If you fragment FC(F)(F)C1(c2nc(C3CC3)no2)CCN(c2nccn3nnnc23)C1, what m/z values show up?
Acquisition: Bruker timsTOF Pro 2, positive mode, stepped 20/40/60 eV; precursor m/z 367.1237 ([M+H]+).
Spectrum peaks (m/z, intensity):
mid:
89.0203	94.0407	109.0267	121.0517	134.0592	137.0216	169.0515	209.0641	210.0480	219.0749	237.0592	257.0651	339.1185	367.1251
high:
189.0581	229.0706
CCS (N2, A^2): 178.7
